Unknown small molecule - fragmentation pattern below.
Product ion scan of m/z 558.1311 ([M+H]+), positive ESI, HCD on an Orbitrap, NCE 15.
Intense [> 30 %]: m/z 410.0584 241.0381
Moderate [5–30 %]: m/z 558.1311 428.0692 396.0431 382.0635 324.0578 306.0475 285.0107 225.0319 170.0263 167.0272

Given [M+H]+, one obtains M = 558.1311 - 1.0073 = 557.1238 Da.
Formula: C21H27N5O9S2, -2.1 ppm, RDBE 11 (one of 322 candidates at 5 ppm).
So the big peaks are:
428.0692 C15H18N5O6S2+, loss of C6H10O3
410.0584 C15H16N5O5S2+, loss of C6H12O4
396.0431 C14H14N5O5S2+, loss of C7H14O4
382.0635 C14H16N5O4S2+, loss of C7H12O5
306.0475 C12H12N5OS2+, loss of C9H16O8
285.0107 C9H9N4O3S2+, loss of C12H19NO6
225.0319 C9H9N2O3S+, loss of C12H19N3O6S
170.0263 C7H8NO2S+, loss of C14H20N4O7S
167.0272 C7H7N2OS+, loss of C14H21N3O8S
Interpreted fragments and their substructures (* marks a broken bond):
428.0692 *OC(=O)C1=C(COC)CSC2C(NC(=O)C(=NOC)c3csc(N)n3)C(=O)N12
410.0584 *C(=O)C1=C(COC)CSC2C(NC(=O)C(=NOC)c3csc(N)n3)C(=O)N12
382.0635 *C1=C(COC)CSC2C(NC(=O)C(=NOC)c3csc(N)n3)C(=O)N12
Answer: cefpodoxime proxetil; C21H27N5O9S2; COCC1=C(C(=O)OC(C)OC(=O)OC(C)C)N2C(=O)C(NC(=O)C(=NOC)c3csc(N)n3)C2SC1
Chemical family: Beta lactams
